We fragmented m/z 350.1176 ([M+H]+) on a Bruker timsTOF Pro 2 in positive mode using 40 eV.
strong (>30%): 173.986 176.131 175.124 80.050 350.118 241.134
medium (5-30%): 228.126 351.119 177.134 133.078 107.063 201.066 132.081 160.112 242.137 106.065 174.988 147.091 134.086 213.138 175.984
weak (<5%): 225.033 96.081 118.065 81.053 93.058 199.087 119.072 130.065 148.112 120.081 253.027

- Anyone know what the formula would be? C16H19N3O4S
- Can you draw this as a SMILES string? NS(=O)(=O)c1cc(C(=O)N2CCCCCC2c2ccncc2)co1
